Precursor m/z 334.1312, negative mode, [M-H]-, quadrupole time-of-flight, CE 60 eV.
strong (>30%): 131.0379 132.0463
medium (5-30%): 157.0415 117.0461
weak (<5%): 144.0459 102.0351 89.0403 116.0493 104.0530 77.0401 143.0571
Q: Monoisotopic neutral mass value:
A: 335.1382
Q: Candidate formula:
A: C18H17N5O2
Q: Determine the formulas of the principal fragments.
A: 144.0459 C9H6NO-; 132.0463 C8H6NO-
Q: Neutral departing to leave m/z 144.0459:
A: C9H10N4O
Q: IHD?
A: 13
Q: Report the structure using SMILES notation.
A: OC(COc1cccc2[nH]ccc12)Cn1nnc(-c2ccccc2)n1
